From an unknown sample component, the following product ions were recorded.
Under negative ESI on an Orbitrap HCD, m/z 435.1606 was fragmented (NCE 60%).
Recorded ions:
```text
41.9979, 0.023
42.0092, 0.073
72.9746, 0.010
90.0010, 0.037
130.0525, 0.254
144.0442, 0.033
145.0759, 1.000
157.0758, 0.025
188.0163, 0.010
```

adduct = [M-H]-
formula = C22H24N6O2S
smiles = CCc1ccccc1-n1nnnc1SCC(=O)NCCc1c[nH]c2cc(OC)ccc12
